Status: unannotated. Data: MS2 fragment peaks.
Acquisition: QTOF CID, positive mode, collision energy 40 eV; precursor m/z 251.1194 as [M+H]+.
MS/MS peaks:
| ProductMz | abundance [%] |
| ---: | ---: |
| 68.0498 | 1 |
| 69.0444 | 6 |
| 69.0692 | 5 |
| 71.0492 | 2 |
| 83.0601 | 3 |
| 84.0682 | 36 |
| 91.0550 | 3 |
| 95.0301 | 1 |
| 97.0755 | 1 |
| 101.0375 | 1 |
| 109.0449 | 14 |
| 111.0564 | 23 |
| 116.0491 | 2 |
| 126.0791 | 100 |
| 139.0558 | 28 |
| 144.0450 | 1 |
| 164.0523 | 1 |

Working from [M+H]+: M = 251.1194 - 1.0073 = 250.1121 Da.
Accurate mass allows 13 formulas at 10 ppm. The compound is C13H15FN2O2 (+1.5 ppm, 7 rings plus double bonds).
Working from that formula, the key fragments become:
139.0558 C8H8FO+, loss of C5H8N2O
126.0791 C6H10N2O+, loss of C7H6FO
109.0449 C7H6F+, loss of C6H10N2O2; fluorobenzyl
84.0682 C4H8N2+, loss of C9H8FO2
69.0444 C3H5N2+, loss of C10H11FO2
Here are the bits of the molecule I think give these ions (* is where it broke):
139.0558 *COc1ccc(F)cc1C
126.0791 *Cc1nnc(C(C)C)o1
109.0449 *c1ccc(F)cc1C
Match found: C13H15FN2O2 / Cc1cc(F)ccc1OCc1nnc(C(C)C)o1
